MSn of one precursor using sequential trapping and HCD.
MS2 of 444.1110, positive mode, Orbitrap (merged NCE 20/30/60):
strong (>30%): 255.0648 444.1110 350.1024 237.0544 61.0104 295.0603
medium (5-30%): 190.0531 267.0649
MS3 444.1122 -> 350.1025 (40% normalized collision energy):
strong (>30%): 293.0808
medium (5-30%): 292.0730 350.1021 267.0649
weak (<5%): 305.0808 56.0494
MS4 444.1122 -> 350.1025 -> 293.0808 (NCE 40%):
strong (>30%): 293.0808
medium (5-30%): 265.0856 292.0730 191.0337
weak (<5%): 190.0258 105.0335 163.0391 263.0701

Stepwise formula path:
C22H22NO7S+ -(C2H6O2S)-> C20H16NO5+ -(C2H3NO)-> C18H13O4+
Adduct	[M+H]+
Formula	C22H21NO7S
Smiles	CSCCC(NC(=O)COc1cc(O)c2c(=O)cc(-c3ccccc3)oc2c1)C(=O)O
